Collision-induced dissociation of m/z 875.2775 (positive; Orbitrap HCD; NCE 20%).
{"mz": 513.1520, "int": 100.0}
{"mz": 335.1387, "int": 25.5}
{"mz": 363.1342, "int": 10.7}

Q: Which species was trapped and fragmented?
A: [M+H]+
Q: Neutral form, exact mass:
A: 874.2716
Q: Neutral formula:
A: C47H44ClFN6O6S
Q: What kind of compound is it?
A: Phenylpropanoids and polyketides > Phenylpropanoic acids
Q: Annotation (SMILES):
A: COc1ccccc1-c1nccc(COc2ccccc2CC(Oc2ncnc3sc(-c4ccc(F)cc4)c(-c4ccc(OCCN5CCN(C)CC5)c(Cl)c4C)c23)C(=O)O)n1
